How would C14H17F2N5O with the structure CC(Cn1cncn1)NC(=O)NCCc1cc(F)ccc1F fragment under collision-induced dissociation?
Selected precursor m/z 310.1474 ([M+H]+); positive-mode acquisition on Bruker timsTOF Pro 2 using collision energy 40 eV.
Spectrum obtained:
mz,intensity,formula
241.1156,100,C12H15F2N2O+
153.0778,2,C6H9N4O+
141.0516,70,C8H7F2+
127.0986,3,C5H11N4+
121.0455,32,
101.0715,5,C4H9N2O+
101.0393,12,
Ion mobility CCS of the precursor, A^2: 163.0
